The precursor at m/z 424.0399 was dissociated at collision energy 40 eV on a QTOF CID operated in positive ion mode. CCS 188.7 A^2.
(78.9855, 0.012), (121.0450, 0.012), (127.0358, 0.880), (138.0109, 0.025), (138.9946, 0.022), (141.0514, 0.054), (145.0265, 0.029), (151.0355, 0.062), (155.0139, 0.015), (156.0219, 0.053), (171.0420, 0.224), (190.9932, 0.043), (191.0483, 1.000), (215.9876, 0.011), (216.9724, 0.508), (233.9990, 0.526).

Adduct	[M+H]+
Candidate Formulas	C12H12ClF2N7O4S (-0.4 ppm), C17H14ClF4NO3S (+1.7 ppm), C11H19ClFN3O7S2 (-2.5 ppm), C13H13ClF2N5O5P (+3.6 ppm), C17H6FN7O6 (-8.8 ppm); 274 CHNOPSFCl formulas within 10 ppm
Formula	C17H14ClF4NO3S
Fragments	233.9990 C8H9ClNO3S+; 216.9724 C8H6ClO3S+; 191.0483 C9H7F4+
Smiles	CC(NC(=O)c1cc(S(C)(=O)=O)ccc1Cl)(c1ccc(F)cc1)C(F)(F)F
